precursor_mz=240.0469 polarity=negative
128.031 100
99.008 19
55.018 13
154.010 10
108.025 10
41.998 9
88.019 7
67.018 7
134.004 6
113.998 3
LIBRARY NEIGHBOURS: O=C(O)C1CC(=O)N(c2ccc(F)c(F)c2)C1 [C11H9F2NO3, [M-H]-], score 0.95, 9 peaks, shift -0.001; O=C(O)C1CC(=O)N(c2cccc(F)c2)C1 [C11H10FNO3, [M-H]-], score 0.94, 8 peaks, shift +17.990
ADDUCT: [M-H]-
NEUTRAL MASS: 241.0550
CANDIDATE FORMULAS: C5H10F2N5O2P (+0.7 ppm), C7H8FN7S (-1.7 ppm), C11H9F2NO3 (-3.6 ppm); 11 CHNOPSFCl formulas within 5 ppm
FORMULA: C11H9F2NO3
PRECURSOR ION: C11H8F2NO3-
RDBE: 7
SMILES: O=C(O)C1CC(=O)N(c2cc(F)cc(F)c2)C1
INSTRUMENT: Orbitrap ID-X
COLLISION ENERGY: NCE 60
